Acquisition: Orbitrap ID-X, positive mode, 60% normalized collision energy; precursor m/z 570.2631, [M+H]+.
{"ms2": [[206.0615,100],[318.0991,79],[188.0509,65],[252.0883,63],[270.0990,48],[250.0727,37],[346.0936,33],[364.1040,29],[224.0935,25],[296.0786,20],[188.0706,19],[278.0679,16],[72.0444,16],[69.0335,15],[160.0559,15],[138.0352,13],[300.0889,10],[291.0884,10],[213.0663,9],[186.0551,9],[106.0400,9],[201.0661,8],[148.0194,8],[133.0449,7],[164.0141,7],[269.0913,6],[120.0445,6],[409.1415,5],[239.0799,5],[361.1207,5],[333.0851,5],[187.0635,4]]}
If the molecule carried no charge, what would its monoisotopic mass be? 569.2551. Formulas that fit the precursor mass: C18H40FN5O14 (+0.4 ppm), C25H46Cl2N3O5P (+1.1 ppm), C31H32FN7O3 (+1.3 ppm), C21H44ClF3N5O3PS (+2.7 ppm), C23H43Cl2FN7O2P (-3.3 ppm); 195 CHNOPSFCl formulas within 5 ppm. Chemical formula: C31H32FN7O3. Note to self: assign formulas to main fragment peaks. 318.0991 C17H12N5O2+, 224.0935 C12H10N5+, 206.0615 C11H9FNO2+, 188.0706 C11H10NO2+, 188.0509 C11H7FNO+, 160.0559 C10H7FN+, 72.0444 C3H6NO+, 69.0335 C4H5O+. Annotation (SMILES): c1(NC(=O)C2(C(=O)Nc3ccc(F)cc3)CC2)ccc(Nc2ncc3cc(C(=O)N(C)C)n(C4CCCC4)c3n2)cc1. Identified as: CDK9-IN-8.
